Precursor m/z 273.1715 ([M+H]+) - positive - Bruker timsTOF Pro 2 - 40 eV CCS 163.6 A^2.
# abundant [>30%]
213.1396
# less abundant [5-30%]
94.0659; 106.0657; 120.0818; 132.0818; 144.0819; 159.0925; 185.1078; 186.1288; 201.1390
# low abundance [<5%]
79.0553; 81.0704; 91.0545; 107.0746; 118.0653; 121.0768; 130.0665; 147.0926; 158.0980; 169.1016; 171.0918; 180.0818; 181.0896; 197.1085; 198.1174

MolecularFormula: C15H20N4O. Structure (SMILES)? N#CC1CCCC(Nc2ccc(CNC(N)=O)cc2)C1.
